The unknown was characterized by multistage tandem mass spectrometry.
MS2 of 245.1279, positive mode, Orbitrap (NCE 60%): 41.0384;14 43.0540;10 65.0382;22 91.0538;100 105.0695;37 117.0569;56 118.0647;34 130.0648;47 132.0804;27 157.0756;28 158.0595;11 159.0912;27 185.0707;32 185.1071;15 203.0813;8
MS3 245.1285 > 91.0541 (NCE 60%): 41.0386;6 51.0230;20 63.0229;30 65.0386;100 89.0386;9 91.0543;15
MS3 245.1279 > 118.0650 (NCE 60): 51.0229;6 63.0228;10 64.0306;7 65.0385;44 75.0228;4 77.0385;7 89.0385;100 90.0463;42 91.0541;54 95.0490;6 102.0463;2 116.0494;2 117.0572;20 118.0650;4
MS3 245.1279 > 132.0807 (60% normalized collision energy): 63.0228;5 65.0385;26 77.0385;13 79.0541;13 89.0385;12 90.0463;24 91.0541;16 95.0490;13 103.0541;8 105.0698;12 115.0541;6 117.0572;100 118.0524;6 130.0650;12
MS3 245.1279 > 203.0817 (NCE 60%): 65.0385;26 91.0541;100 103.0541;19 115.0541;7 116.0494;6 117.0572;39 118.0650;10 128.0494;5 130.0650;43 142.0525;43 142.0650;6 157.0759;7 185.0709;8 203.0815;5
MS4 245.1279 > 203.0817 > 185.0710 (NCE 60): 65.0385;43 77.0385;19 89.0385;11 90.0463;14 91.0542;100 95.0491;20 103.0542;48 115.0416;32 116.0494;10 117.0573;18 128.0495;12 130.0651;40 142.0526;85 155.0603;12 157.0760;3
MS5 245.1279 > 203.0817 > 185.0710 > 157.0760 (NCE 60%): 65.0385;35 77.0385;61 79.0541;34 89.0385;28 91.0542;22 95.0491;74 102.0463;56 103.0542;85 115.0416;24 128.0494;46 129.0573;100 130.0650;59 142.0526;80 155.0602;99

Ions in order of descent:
C14H17N2O2+ -(C7H10N2O2)-> C7H7+
C14H17N2O2+ -(C3H6)-> C11H11N2O2+ -(H2O)-> C11H9N2O+ -(CO)-> C10H9N2+
What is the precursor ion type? [M+H]+. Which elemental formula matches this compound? C14H16N2O2. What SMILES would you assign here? Cc1ccccc1-n1ncc(C(=O)O)c1C(C)C.
